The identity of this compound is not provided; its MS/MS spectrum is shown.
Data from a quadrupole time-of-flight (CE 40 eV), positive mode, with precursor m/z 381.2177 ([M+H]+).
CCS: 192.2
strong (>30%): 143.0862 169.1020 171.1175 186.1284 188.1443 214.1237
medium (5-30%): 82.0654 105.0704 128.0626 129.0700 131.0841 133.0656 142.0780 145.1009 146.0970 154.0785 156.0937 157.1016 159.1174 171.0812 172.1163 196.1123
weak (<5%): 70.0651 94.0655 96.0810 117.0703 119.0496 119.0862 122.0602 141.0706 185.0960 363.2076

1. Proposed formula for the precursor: C23H29N2O3+
2. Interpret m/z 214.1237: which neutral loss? C9H13NO2
3. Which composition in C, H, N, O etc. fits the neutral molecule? C23H28N2O3
4. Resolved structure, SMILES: Cc1cccc(CC2(O)CCN(C(=O)NCC3COc4ccccc43)CC2)c1
